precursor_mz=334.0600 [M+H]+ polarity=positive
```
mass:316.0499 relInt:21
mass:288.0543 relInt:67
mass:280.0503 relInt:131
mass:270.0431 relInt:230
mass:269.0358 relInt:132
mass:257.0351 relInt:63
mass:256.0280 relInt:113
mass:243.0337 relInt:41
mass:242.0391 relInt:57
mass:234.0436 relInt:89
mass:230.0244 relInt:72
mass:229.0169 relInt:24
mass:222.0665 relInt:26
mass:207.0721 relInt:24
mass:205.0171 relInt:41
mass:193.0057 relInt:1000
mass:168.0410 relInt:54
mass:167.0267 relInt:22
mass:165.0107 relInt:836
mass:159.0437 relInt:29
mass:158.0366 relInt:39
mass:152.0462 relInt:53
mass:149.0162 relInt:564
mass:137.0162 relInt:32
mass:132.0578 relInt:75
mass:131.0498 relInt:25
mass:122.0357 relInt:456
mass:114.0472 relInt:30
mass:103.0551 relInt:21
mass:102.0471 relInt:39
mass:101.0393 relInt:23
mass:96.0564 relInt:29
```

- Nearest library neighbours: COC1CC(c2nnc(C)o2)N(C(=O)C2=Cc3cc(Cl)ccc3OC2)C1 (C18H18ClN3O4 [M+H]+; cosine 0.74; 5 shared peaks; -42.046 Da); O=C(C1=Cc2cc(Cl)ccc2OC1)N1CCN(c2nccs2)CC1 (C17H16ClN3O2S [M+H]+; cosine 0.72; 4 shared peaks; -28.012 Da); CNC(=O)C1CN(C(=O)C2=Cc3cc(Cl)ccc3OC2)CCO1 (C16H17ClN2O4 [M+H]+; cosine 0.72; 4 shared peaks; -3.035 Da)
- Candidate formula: C15H12ClN3O4
- Assign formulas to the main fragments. 270.0431 C14H9ClN3O+; 193.0057 C10H6ClO2+; 165.0107 C9H6ClO+; 149.0162 C9H6Cl+; 122.0357 C5H4N3O+
- SMILES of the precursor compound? O=C(O)Cn1ccc(NC(=O)C2=Cc3cc(Cl)ccc3OC2)n1
- Instrument: Bruker timsTOF Pro 2
- Which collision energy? 40 eV
